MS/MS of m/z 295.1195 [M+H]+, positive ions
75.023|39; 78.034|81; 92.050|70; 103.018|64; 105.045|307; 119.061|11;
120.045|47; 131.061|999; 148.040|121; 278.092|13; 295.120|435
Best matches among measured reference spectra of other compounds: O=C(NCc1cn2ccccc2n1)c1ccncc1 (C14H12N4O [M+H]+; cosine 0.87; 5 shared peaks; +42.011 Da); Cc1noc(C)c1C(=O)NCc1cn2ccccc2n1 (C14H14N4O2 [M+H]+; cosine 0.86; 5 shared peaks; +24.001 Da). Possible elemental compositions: C10H19ClF4N2O (+0.1 ppm), C9H14N10S (-0.5 ppm), C16H14N4O2 (+1.9 ppm), C8H15F5N4O2 (+2.4 ppm); 33 CHNOPSFCl formulas within 10 ppm. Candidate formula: C16H14N4O2. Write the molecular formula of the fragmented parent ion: C16H15N4O2+. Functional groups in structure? amide; benzene ring; pyridine; imidazole. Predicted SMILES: c1(C(=O)NCc2cn3ccccc3n2)cccc(C(N)=O)c1. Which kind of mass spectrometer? Bruker timsTOF Pro 2. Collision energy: 20/40/60 eV combined. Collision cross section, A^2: 173.9.
